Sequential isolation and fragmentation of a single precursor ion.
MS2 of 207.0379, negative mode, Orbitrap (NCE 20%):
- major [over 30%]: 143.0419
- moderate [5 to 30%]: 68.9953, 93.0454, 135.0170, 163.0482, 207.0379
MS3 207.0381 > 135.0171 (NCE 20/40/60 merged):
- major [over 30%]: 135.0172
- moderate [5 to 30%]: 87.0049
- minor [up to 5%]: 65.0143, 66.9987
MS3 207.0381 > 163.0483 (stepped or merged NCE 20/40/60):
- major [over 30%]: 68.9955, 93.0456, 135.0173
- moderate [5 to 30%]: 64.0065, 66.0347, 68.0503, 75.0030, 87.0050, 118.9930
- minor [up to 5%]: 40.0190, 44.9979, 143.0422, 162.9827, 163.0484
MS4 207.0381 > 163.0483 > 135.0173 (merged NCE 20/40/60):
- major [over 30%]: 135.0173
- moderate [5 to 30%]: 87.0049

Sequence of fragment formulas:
C7H6F3N2O2- -(C3H4O2)-> C4H2F3N2-
C7H6F3N2O2- -(CO2)-> C6H6F3N2- -(C2H4)-> C4H2F3N2-
So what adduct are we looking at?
[M-H]-
State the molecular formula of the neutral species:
C7H7F3N2O2
Predicted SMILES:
CC(C(=O)O)n1ccc(C(F)(F)F)n1
